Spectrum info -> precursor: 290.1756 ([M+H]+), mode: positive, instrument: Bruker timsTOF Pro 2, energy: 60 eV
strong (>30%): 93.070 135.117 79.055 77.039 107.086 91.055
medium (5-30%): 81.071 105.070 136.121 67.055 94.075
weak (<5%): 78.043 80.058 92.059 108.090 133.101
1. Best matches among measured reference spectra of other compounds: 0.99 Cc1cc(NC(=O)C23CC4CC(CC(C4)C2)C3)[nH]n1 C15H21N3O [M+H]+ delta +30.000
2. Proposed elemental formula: C17H23NO3
3. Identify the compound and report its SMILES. COCc1ccc(C(=O)NC23CC4CC(CC(C4)C2)C3)o1
